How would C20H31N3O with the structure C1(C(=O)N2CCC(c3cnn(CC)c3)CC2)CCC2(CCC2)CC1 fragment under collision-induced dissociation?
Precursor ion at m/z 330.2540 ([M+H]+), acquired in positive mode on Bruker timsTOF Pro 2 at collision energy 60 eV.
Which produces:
LARGE: 109.076	81.070	81.045	84.081	79.055
MEDIUM: 135.092	121.076	67.055	80.051	178.098	108.081	123.092	97.076	163.123	180.149	95.085	107.061	93.045	77.038	136.090
CCS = 191.9
